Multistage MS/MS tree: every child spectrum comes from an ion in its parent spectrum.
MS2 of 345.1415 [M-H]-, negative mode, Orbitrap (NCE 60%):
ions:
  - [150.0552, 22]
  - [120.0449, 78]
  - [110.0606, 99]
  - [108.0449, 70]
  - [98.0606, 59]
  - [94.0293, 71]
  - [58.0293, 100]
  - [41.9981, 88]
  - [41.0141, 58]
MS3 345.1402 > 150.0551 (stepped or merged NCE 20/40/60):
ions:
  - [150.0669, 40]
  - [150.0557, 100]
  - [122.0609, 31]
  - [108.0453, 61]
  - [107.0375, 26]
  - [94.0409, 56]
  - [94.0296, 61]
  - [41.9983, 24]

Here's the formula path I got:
C13H21N4O7- -(C5H13N3O5)-> C8H8NO2-
1. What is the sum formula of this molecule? C13H22N4O7
2. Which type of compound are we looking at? Carboxylic acids and derivatives / Carboxylic acid derivatives
3. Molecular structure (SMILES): COC(C(O)CO)C1OC(C(=O)O)=CC(N=C(N)N)C1NC(C)=O
4. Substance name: Laninamivir
